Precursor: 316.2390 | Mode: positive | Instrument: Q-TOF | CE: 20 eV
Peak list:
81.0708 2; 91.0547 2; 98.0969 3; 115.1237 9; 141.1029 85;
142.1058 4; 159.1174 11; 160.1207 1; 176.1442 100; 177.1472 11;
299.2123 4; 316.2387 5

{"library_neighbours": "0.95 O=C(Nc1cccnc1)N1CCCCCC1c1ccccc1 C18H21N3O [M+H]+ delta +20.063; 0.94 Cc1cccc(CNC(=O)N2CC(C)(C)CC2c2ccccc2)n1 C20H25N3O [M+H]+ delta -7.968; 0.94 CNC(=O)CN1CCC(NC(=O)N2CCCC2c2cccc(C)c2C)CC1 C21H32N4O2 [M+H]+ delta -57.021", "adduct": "[M+H]+", "formula": "C19H29N3O", "fragments": "299.2123 C19H27N2O+; 176.1442 C12H18N+; 159.1174 C12H15+; 141.1029 C7H13N2O+; 115.1237 C6H15N2+; 98.0969 C6H12N+", "smiles": "NC1CCCC(NC(=O)NC2CCCC(c3ccccc3)C2)C1"}
